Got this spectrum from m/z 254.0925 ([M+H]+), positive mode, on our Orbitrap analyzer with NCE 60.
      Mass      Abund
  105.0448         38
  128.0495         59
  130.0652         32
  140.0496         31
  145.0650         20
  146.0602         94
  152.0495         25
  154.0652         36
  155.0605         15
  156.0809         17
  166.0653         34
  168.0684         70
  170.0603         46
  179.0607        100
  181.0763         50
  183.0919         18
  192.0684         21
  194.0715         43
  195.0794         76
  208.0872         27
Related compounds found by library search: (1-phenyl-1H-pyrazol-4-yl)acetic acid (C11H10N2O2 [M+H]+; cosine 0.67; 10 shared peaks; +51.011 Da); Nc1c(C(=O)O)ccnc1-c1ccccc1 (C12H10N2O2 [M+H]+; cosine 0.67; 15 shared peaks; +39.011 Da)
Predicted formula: C14H11N3O2
PRECURSOR_FORMULA: C14H12N3O2+
Assign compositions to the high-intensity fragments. 208.0872 C13H10N3+; 194.0715 C12H8N3+; 192.0684 C13H8N2+; 179.0607 C12H7N2+
2D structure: c1(-c2ccccc2)ccnc2c1c(C(=O)O)nn2C
Substance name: 1-methyl-4-phenyl-1H-pyrazolo[3,4-b]pyridine-3-carboxylic acid
